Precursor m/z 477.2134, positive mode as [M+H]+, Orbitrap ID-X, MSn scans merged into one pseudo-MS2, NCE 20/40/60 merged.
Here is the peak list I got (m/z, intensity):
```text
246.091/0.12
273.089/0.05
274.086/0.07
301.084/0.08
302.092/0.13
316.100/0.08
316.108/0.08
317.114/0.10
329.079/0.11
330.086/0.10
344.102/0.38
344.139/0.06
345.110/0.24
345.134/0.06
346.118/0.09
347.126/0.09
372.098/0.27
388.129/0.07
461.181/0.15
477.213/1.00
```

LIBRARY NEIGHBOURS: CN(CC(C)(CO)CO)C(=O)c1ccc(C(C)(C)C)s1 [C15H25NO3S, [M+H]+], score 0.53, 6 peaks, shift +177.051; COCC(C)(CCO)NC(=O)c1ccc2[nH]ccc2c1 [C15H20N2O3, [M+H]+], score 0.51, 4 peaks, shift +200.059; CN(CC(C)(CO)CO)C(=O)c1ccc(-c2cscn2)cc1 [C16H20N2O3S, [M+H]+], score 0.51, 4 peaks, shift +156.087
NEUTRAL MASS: 476.2060
FORMULA: C26H28N4O5
FRAGMENTS: 461.181 C25H25N4O5+; 372.098 C21H14N3O4+; 344.102 C20H14N3O3+
CLASS: Phenylpyridines
SMILES: COCCCNC(=O)c1cc(-c2ccc(OC)c(OC)c2)nc2n[nH]c(-c3ccc(OC)cc3)c12
